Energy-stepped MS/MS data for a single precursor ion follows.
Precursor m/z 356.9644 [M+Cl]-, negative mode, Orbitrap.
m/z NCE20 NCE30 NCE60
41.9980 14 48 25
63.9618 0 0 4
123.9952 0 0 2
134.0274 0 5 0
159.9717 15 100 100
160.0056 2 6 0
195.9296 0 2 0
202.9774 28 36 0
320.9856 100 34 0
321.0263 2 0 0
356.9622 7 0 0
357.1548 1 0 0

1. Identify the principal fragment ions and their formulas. 202.9774 C7H5Cl2N2O-; 159.9717 C6H4Cl2N-; 41.9980 CNO-
2. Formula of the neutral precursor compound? C11H12Cl2N2O3S
3. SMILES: O=S1(=O)CCC(NC(=O)Nc2ccc(Cl)c(Cl)c2)C1
